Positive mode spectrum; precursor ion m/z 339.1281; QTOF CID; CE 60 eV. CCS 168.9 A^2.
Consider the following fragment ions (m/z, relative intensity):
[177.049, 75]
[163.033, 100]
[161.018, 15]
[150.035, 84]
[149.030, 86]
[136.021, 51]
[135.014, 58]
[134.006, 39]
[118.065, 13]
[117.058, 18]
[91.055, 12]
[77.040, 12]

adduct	[M+H]+
formula	C18H18N4OS
name	4-(4-{thieno[3,2-b]pyridin-7-yl}piperazin-1-yl)benzamide
smiles	NC(=O)c1ccc(N2CCN(c3ccnc4ccsc34)CC2)cc1
